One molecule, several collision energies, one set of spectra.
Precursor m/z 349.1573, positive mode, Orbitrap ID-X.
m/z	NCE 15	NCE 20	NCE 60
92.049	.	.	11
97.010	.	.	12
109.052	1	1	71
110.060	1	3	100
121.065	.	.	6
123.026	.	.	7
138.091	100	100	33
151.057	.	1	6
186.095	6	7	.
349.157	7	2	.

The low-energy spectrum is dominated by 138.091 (C8H12NO+), the high-energy spectrum by 110.060 (C6H8NO+).
1. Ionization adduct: [M+H]+
2. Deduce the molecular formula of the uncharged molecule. C18H24N2O3S
3. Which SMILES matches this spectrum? s1cccc1C(CCO)CCNC(=O)Nc1ccccc1OCC
